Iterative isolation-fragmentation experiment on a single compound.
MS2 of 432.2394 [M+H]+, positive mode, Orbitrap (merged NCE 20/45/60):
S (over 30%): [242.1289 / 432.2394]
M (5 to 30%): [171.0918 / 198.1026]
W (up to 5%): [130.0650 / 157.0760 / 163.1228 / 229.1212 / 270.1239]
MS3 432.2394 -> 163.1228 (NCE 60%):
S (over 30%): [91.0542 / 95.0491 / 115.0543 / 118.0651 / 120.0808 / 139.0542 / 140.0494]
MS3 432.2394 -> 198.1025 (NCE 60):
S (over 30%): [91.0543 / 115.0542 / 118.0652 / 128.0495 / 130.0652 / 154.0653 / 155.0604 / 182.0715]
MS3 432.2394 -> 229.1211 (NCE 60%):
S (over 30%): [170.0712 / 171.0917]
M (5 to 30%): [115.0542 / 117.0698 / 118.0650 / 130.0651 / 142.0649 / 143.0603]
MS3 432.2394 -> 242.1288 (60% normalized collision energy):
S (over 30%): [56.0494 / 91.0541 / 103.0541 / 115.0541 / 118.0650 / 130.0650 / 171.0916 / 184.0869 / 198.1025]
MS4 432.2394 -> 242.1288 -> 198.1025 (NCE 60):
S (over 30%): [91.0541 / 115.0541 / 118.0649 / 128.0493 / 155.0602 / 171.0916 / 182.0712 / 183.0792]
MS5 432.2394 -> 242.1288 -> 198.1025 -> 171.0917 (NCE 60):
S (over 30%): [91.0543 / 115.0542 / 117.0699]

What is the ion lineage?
C25H30N5O2+ -(C15H15N3O2)-> C10H15N2+
C25H30N5O2+ -(C13H18N2O2)-> C12H12N3+
C25H30N5O2+ -(C11H14N2O)-> C14H16N3O+ -(C2H4O)-> C12H12N3+ -(CHN)-> C11H11N2+
{"formula": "C25H29N5O2", "smiles": "O=C(Cn1cc(-c2ccccc2)c(N2CCOCC2)n1)N1CCN(c2ccccc2)CC1"}
